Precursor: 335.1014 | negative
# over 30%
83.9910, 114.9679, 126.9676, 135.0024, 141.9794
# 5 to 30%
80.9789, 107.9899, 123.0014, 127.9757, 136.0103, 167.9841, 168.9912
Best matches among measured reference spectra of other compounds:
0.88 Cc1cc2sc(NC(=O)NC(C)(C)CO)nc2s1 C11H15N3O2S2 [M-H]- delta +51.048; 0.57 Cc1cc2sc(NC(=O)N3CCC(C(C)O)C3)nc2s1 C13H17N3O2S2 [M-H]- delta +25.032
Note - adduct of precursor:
[M-H]-
Q: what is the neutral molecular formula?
C15H20N4OS2
Any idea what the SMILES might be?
Cc1cc2sc(NC(=O)NC3CCN(C4CC4)CC3)nc2s1
What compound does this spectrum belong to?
1-(1-cyclopropylpiperidin-4-yl)-3-{5-methylthieno[2,3-d][1,3]thiazol-2-yl}urea
Which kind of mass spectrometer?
Bruker timsTOF Pro 2
Which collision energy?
60 eV
Collision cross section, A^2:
191.3
